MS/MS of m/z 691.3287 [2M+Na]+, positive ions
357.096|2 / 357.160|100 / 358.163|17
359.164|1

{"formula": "C18H23FN2O3", "instrument": "Bruker timsTOF Pro 2", "collision_energy": "40 eV", "ccs": "248.3"}
